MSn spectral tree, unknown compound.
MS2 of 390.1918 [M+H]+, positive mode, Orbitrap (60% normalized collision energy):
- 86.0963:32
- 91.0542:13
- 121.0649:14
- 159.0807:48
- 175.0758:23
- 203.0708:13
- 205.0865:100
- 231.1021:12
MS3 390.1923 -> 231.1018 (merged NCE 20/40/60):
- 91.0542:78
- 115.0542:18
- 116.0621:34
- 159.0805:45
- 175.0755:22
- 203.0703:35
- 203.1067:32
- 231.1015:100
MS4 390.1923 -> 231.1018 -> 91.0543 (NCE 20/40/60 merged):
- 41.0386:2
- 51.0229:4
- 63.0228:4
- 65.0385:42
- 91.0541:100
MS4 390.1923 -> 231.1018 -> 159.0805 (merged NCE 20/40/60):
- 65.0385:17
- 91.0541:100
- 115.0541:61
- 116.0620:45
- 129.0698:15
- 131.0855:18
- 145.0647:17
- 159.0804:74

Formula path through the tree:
C21H28NO6+ -(C7H13NO3)-> C14H15O3+ -(C3H4O2)-> C11H11O+
What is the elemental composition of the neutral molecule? C21H27NO6
Is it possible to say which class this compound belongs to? Organic acids and derivatives > Carboxylic acids and derivatives
Structure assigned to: EiM07-16861
Candidate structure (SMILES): CCc1cc(=O)oc2c(C)c(OC(C)C(=O)NC(CC(C)C)C(=O)O)ccc12
